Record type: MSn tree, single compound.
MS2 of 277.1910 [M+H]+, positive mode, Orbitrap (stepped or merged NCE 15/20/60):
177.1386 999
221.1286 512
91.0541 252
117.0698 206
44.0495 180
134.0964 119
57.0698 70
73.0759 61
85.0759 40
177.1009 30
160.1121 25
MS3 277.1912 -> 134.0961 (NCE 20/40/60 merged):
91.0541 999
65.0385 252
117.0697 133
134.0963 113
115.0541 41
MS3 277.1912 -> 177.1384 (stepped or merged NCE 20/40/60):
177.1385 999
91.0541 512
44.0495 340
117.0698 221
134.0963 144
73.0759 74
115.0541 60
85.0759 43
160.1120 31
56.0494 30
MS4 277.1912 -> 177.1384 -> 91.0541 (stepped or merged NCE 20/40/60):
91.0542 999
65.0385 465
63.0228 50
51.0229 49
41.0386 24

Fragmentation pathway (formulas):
C16H25N2O2+ -(C7H13NO2)-> C9H12N+
C16H25N2O2+ -(C5H8O2)-> C11H17N2+ -(C4H10N2)-> C7H7+
Give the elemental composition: C16H24N2O2
Name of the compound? (S)-1-Boc-2-benzylpiperazine
Please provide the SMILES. C1NCCN(C(=O)OC(C)(C)C)C1Cc1ccccc1
